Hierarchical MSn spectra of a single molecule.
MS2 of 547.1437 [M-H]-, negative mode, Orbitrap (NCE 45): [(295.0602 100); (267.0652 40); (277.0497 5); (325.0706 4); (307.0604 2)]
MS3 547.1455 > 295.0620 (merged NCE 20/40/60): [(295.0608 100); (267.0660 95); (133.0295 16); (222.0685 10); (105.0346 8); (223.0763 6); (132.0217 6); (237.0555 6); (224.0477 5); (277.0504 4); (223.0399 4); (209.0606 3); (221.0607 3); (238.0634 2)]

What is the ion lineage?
C26H27O13- -(C9H16O8)-> C17H11O5-
Formula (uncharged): C26H28O13. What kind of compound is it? Phenylpropanoids and polyketides > Isoflavonoids. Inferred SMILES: c1(O)ccc2c(=O)c(-c3ccc(O)cc3)coc2c1C1OC(COC2OCC(O)C(O)C2O)C(O)C(O)C1O. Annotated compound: Puerarin 6''-O-xyloside.
